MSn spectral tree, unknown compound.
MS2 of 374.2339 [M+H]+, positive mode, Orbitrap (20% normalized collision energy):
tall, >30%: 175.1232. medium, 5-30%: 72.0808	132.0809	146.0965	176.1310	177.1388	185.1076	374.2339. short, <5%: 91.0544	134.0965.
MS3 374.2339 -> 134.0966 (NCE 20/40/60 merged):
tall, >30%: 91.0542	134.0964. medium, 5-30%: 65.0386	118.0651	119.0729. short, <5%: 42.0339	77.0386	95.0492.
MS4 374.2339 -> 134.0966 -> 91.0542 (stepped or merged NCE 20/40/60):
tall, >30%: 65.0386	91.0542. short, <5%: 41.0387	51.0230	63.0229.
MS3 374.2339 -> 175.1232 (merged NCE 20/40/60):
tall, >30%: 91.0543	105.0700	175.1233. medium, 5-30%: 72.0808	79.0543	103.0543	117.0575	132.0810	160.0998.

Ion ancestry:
C23H28N5+ -(C14H16N4)-> C9H12N+ -(C2H5N)-> C7H7+
C23H28N5+ -(C12H13N3)-> C11H15N2+
Give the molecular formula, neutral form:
C23H27N5
Which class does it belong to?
Azoles / Pyrazoles
What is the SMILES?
Cc1nn(-c2ccccc2)c(C)c1C=NN1CCN(Cc2ccccc2)CC1
Q: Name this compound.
SANT-1
